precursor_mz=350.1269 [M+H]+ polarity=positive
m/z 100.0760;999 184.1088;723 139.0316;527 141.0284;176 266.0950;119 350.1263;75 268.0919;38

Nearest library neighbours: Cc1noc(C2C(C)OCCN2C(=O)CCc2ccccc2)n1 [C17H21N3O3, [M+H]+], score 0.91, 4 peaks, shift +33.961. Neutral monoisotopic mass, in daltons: 349.1193. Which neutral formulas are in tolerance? C8H22ClFN7O3P (+0.6 ppm), C17H20ClN3O3 (+0.9 ppm), C9H18F3N5O6 (-3.7 ppm), C13H26Cl2FNO4 (-7.6 ppm), C12H18ClF2N7O (-9.5 ppm); 80 CHNOPSFCl formulas within 10 ppm. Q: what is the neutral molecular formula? C17H20ClN3O3. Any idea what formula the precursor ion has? C17H21ClN3O3+. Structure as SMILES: Cc1noc(C2C(C)OCCN2C(=O)Cc2cccc(C)c2Cl)n1. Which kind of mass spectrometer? Bruker timsTOF Pro 2. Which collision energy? 20 eV. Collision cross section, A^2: 177.1.
